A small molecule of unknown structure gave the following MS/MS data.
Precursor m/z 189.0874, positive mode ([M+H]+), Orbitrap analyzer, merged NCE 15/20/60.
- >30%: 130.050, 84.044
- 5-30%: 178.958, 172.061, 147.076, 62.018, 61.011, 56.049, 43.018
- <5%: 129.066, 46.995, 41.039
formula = C7H12N2O4
groups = carboxylic acid, amide
smiles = O=C(C)NC(CCC(N)=O)C(=O)O
name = N-Acetyl-L-glutamine
